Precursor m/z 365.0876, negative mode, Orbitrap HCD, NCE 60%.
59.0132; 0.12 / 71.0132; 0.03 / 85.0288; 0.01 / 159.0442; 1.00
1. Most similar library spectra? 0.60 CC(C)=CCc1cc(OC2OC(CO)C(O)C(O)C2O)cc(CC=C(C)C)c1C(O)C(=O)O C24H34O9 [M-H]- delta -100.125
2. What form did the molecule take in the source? [M-H]-
3. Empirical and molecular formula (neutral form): C17H18O9
4. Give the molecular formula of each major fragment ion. 71.0132 C3H3O2-; 59.0132 C2H3O2-
5. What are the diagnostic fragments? 59.0132 = acetate or sugar cross-ring ion
6. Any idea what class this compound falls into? Organic oxygen compounds > Organooxygen compounds > Carbohydrates and carbohydrate conjugates
7. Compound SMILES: O=C(O)C=Cc1ccc2occc2c1OC1OC(CO)C(O)C(O)C1O
8. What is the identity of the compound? Isopsoralenoside
